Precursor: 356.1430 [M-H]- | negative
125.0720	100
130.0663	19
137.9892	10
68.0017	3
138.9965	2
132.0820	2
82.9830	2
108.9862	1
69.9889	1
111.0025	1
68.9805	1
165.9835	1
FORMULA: C19H23N3O2S
FRAGMENTS: 137.9892 C5H2N2OS-, 130.0663 C9H8N-
RDBE: 10
SMILES: Cc1cccc2c1CCN2C(=O)Cc1csc(NC(=O)C(C)(C)C)n1
INSTRUMENT: Bruker timsTOF Pro 2
COLLISION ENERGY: 60 eV
CCS: 195.3
